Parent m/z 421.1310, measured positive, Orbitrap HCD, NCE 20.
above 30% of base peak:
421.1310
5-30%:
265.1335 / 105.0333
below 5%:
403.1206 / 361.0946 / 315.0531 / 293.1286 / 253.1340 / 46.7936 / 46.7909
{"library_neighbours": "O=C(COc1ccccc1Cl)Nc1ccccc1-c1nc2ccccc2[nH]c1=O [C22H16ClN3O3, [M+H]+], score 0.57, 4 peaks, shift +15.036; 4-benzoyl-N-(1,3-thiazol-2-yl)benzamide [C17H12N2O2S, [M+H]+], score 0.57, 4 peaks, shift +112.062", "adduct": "[M+H]+", "candidate_formulas": "C24H21ClN2O3 (-0.8 ppm), C15H23ClFN6O3P (-1.1 ppm), C10H23ClF5N6O2P (+2.0 ppm), C19H30Cl2N2S2 (+2.3 ppm), C22H20N4O3S (-4.5 ppm); 112 CHNOPSFCl formulas within 5 ppm", "formula": "C24H21ClN2O3", "fragments": "265.1335 C17H17N2O+; 105.0333 C7H5O+", "diagnostic_ions": "105.0333 = benzoyl", "smiles": "O=C(COc1ccc(Cl)cc1)Nc1ccc2c(c1)N(C(=O)c1ccccc1)CCC2"}
